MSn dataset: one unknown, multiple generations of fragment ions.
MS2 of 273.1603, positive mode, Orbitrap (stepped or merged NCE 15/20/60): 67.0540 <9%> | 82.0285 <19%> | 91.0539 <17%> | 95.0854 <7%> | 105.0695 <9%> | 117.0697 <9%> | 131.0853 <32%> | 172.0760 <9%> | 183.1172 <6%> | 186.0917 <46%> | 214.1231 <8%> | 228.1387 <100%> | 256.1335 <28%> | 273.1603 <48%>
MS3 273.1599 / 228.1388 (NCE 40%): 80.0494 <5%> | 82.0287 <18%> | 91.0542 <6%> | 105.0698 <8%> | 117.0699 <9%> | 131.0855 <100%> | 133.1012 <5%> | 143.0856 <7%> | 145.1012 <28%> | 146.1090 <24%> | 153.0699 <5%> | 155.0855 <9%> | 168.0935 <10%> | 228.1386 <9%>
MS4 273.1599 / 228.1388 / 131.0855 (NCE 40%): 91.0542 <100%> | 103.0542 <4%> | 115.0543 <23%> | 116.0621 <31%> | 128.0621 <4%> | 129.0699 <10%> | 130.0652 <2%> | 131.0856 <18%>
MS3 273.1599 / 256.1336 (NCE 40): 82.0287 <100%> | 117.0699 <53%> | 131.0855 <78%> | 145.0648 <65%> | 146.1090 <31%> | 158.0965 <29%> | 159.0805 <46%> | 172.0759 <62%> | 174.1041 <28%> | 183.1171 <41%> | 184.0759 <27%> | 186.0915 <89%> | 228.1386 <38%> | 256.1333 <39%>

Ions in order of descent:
C16H21N2O2+, minus CH3NO gives C15H18NO+, minus C5H7NO gives C10H11+
C16H21N2O2+, minus H3N gives C16H18NO2+
- By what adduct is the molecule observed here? [M+H-H2O]+
- State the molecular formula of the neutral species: C16H22N2O3
- Predicted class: Fatty Acyls / Fatty amides
- Identify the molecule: Phthoxazolin
- 2D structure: CC(=CC=CC=CCc1cnco1)C(O)C(C)(C)C(N)=O
